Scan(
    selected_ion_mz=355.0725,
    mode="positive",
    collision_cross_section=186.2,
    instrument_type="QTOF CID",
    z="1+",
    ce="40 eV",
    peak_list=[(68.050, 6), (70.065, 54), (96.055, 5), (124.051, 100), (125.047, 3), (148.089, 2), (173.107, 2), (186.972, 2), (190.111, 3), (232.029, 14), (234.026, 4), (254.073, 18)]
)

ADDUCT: [M+H]+
FORMULA: C15H16Cl2N4O2
SMILES: Cn1ccc(NC(=O)N2CCC(Oc3ccc(Cl)c(Cl)c3)C2)n1
